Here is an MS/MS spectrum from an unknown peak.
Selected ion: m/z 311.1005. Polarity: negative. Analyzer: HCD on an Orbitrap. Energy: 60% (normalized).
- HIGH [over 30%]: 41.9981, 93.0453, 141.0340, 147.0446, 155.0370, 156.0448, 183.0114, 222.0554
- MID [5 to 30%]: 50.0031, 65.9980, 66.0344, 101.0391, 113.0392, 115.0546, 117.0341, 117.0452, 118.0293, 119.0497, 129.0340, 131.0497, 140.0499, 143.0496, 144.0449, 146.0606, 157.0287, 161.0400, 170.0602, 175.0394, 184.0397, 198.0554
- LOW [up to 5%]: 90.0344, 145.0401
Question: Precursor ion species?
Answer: [M-H]-
Question: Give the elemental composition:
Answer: C15H15F3N2O2
Question: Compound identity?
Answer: rac-(2R,3R)-N-(3-cyanopropyl)-2-(trifluoromethyl)-3,4-dihydro-2H-1-benzopyran-3-carboxamide
Question: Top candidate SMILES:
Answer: N#CCCCNC(=O)C1Cc2ccccc2OC1C(F)(F)F
